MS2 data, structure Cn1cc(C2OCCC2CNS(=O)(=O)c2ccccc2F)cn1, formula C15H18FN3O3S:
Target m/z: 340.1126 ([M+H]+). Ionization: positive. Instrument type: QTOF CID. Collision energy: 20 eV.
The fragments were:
188.0181	100
153.1029	46
340.1136	20
258.0605	19
158.9919	15
165.1033	11
71.0503	3
83.0502	3
135.0922	3
83.0615	2
